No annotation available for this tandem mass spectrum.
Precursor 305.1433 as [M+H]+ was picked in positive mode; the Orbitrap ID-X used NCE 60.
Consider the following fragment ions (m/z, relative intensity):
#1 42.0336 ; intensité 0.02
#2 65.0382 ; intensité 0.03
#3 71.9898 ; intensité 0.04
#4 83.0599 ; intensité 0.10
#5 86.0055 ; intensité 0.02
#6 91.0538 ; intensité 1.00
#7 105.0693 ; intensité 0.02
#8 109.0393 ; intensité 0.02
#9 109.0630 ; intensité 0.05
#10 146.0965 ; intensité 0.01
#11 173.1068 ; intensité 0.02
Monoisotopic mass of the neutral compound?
304.1358
Calculated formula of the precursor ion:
C15H21N4OS+
Annotate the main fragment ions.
91.0538 C7H7+; 83.0599 C4H7N2+
Calculated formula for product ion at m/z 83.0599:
C4H7N2+
Proposed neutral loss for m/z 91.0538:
C8H14N4OS
Diagnostic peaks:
91.0538 = benzyl/tropylium
Molecular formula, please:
C15H20N4OS
Rings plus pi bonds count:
8
Substructure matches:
methoxy, tertiary amine, benzene ring, piperazine
Structure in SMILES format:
COCc1nsc(N2CCN(Cc3ccccc3)CC2)n1
Known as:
1-benzyl-4-[3-(methoxymethyl)-1,2,4-thiadiazol-5-yl]piperazine
